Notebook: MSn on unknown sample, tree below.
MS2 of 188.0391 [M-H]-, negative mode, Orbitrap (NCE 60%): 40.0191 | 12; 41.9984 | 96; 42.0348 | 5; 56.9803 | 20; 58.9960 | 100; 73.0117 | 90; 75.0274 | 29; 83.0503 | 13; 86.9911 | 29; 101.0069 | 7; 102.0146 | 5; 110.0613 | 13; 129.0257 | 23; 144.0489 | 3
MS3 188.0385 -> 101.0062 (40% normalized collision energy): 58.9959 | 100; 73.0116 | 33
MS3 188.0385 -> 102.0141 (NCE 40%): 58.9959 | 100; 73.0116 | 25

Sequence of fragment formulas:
C7H10NO3S- -(C3H5NO2)-> C4H5OS-
C7H10NO3S- -(C3H4NO2)-> C4H6OS-
Which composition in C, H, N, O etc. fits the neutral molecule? C7H11NO3S. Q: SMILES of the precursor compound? CC1(C)SCC(C(=O)O)NC1=O.
